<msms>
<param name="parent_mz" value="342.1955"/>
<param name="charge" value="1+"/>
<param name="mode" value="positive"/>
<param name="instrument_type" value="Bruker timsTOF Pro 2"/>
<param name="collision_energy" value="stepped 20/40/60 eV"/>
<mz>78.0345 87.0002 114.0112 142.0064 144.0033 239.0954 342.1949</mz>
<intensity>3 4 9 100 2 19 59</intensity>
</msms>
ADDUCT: [M+H]+
PRECURSOR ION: C17H29ClN3O2+
FORMULA: C17H28ClN3O2
RDBE: 5
GROUPS: amide; alcohol; tertiary amine; piperidine; aryl chloride
SMILES: CC(C)N(CCO)CC1CCN(C(=O)c2cc(Cl)cn2C)CC1
